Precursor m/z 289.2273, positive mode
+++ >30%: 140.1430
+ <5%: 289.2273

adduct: [M+H]+
candidate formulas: C18H28N2O (-0.5 ppm), C15H29FN2O2 (-4.5 ppm), C11H25FN8 (+4.9 ppm)
formula: C18H28N2O
fragments: 140.1430 C9H18N+
smiles: c1(NC(=O)C2CCCCN2CCCC)c(C)cccc1C
name: Levobupivacaine
instrument: Orbitrap ID-X
collision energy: NCE 30
